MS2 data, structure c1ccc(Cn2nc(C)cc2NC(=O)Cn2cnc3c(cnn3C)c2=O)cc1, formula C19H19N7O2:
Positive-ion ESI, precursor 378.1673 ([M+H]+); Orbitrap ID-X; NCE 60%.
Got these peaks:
Product m/z | 65.0386 | 91.0542 | 133.0510 | 151.0616 | 163.0617 | 181.0723
rel_int | 4 | 100 | 10 | 12 | 11 | 12
label | - | C7H7+ | C6H5N4+ | C6H7N4O+ | C7H7N4O+ | -
